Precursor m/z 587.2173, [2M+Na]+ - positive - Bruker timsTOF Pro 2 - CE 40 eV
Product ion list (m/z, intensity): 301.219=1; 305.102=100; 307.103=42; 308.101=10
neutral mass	282.1135
formula	C14H19ClN2O2
